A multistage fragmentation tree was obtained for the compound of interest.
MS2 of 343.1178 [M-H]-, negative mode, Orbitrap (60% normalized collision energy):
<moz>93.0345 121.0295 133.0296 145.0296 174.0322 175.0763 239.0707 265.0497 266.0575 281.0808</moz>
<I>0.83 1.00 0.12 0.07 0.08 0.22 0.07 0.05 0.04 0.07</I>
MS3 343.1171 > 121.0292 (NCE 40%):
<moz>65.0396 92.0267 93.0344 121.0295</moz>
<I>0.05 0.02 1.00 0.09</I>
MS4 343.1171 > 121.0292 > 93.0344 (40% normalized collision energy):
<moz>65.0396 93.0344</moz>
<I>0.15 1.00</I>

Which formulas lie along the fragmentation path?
C19H19O6- -(C12H14O4)-> C7H5O2- -(CO)-> C6H5O-
Question: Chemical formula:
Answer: C19H20O6
Question: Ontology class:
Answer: Benzenoids > Tetralins
Question: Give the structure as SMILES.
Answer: CC1CC(=O)C2=C(C1)CC(O)C1(O)C2C(=O)c2cccc(O)c2C1O
Question: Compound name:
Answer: Elmycin A
Question: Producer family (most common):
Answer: Streptomycetaceae
